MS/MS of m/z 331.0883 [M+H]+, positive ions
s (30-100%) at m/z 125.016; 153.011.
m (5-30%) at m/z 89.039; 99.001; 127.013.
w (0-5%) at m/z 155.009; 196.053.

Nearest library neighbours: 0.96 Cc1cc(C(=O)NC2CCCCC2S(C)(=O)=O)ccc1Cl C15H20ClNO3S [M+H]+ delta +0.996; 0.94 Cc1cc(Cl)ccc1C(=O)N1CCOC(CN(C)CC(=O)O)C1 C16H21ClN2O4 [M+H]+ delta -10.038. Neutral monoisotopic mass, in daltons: 330.0805. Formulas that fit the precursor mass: C14H19ClN2O3S (+1.6 ppm), C23H10N2O (+5.2 ppm), C13H16F2N4S2 (+7.8 ppm); 84 CHNOPSFCl formulas within 10 ppm. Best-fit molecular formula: C14H19ClN2O3S. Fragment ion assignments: 196.053 C10H11ClNO+; 125.016 C7H6Cl+; 89.039 C7H5+. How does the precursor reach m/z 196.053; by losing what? C4H9NO2S. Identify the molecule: 3-chloro-N-[2-(1,1-dioxo-1lambda6-thiomorpholin-4-yl)ethyl]-2-methylbenzamide. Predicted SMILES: Cc1c(Cl)cccc1C(=O)NCCN1CCS(=O)(=O)CC1. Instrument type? Bruker timsTOF Pro 2. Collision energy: 60 eV. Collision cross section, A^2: 179.2.
